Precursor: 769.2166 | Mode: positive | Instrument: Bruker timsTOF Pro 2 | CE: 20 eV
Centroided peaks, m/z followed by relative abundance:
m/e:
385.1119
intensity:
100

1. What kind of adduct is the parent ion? [2M+H]+
2. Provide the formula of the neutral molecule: C19H14F2N4O3
